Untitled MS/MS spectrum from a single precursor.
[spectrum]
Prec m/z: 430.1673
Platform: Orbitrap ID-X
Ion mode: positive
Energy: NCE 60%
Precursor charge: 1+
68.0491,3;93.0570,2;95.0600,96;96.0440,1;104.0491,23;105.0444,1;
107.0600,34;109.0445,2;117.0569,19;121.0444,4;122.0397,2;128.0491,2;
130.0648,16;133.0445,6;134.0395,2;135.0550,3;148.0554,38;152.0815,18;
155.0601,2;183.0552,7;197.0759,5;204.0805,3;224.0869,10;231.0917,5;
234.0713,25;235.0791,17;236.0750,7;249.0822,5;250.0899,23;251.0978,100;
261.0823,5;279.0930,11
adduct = [M+H]+
neutral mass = 429.1601
precursor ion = C24H21FN5O2+
fragments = 251.0978 C16H12FN2+; 107.0600 C6H7N2+; 95.0600 C5H7N2+
formula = C24H20FN5O2
groups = amide; benzene ring; pyridine; pyrazole; aryl fluoride
smiles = O=C(Cc1cn(-c2ccccc2)nc1-c1ccc(F)cc1)NCC(=O)Nc1cccnc1
